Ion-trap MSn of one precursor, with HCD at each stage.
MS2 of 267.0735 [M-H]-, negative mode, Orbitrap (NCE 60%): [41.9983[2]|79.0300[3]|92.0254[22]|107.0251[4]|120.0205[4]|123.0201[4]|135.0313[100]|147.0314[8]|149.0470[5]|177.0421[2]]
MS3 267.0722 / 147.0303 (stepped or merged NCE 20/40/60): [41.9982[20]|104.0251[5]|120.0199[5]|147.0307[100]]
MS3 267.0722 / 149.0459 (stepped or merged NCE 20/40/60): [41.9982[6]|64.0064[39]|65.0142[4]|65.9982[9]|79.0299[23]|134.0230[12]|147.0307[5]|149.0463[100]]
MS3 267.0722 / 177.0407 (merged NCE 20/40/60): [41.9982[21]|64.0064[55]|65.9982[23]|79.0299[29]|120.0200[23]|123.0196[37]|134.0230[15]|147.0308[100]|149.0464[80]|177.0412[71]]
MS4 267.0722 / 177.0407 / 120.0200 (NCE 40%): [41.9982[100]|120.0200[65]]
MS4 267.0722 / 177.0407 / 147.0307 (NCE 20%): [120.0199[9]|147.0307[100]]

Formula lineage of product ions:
C10H11N4O5-, minus C3H6O3 gives C7H5N4O2-, minus C2H3NO gives C5H2N3O-
C10H11N4O5-, minus C3H6O3 gives C7H5N4O2-, minus CH2O gives C6H3N4O-
Which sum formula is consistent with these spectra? C10H12N4O5
Predicted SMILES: OCC1OC(n2ncc3c(O)ncnc32)C(O)C1O
